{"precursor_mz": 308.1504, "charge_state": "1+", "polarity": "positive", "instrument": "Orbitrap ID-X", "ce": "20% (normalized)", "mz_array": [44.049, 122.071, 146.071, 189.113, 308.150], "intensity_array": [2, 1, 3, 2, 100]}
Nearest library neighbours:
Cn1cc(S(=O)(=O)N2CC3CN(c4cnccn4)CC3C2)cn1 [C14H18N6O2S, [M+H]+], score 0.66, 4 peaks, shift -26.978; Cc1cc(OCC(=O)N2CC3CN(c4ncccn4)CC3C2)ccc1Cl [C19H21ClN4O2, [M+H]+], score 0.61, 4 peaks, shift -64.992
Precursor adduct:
[M+H]+
Write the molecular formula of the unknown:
C17H17N5O
State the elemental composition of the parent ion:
C17H18N5O+
Exam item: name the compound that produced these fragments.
2-[5-(pyrimidin-2-yl)-octahydropyrrolo[3,4-c]pyrrol-2-yl]-1,3-benzoxazole
Annotated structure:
c1cnc(N2CC3CN(c4nc5ccccc5o4)CC3C2)nc1
